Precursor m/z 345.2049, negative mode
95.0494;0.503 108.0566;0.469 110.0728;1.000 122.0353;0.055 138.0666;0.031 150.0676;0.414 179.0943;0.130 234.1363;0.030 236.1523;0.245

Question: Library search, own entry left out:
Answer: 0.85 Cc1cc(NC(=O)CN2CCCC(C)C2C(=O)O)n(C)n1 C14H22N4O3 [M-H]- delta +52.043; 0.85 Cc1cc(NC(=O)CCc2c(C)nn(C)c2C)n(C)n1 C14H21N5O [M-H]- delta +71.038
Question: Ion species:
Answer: [M-H]-
Question: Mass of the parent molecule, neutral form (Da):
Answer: 346.2117
Question: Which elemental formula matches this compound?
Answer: C17H26N6O2
Question: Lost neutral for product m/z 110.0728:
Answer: C12H17N3O2
Question: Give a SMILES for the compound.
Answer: Cc1cc(NC(=O)CN2CCN(Cc3c(C)noc3C)CC2)n(C)n1
Question: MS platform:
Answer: Bruker timsTOF Pro 2
Question: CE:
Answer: 60 eV
Question: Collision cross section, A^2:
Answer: 191.7
